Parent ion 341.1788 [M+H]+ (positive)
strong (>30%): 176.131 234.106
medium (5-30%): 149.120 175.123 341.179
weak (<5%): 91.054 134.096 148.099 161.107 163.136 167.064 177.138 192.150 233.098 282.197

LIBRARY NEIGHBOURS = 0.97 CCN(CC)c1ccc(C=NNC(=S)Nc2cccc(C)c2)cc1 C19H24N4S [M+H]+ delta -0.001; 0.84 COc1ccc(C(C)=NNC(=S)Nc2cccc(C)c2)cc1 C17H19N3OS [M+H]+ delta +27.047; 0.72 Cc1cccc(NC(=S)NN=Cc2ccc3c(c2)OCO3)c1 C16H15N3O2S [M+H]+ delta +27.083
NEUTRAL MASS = 340.1722
FORMULA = C19H24N4S
PRECURSOR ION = C19H25N4S+
FRAGMENTS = 234.106 C12H16N3S+; 177.138 C11H17N2+; 176.131 C11H16N2+; 175.123 C11H15N2+; 149.120 C10H15N+
SMILES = CCN(CC)c1ccc(C=NNC(=S)NCc2ccccc2)cc1
INSTRUMENT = Orbitrap ID-X
COLLISION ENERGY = 20% (normalized)
